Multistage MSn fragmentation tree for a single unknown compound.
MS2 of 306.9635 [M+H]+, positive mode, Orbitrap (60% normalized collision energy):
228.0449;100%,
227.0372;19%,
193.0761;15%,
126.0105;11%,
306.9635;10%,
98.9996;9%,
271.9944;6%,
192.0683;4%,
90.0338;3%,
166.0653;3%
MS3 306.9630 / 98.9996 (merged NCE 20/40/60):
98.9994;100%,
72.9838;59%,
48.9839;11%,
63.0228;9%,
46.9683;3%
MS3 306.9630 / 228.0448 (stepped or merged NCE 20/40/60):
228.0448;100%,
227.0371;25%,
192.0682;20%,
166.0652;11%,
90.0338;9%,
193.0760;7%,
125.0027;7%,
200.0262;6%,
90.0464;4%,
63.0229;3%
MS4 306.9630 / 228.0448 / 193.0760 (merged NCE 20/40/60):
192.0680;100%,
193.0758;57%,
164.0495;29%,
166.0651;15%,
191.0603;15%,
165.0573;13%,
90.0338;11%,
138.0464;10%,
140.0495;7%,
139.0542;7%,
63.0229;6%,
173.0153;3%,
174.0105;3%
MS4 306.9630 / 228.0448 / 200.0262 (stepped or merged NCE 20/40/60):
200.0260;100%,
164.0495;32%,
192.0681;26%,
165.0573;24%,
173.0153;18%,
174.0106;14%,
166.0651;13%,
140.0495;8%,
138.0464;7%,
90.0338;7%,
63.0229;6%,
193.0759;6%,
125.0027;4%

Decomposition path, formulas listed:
C13H9BrClN2+, minus Br gives C13H9ClN2+, minus Cl gives C13H9N2+
C13H9BrClN2+, minus Br gives C13H9ClN2+, minus CH2N gives C12H7ClN+
- Anyone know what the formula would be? C13H8BrClN2
- Inferred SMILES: c12ccc(Cl)cc1[nH]c(-c1cccc(Br)c1)n2
